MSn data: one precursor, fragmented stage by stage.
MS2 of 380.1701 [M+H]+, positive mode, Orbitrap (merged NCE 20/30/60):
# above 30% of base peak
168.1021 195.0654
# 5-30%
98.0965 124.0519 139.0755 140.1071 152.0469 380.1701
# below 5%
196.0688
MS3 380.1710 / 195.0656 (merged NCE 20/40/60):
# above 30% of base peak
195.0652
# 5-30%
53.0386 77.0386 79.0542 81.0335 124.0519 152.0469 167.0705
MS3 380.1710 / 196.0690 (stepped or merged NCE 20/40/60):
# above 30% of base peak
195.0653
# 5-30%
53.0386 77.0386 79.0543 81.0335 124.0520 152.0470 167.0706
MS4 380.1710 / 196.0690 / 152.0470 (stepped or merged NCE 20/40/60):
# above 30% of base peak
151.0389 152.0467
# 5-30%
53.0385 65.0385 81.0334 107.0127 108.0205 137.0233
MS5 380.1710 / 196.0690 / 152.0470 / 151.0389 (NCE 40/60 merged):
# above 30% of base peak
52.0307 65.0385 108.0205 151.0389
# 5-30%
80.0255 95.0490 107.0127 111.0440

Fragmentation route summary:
C19H26NO7+, minus C9H15NO3 gives C10H11O4+
What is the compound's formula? C19H25NO7
Enter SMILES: COc1cc(C(=O)OC2(C(=O)O)CC3CCC(C2)N3C)cc(OC)c1OC
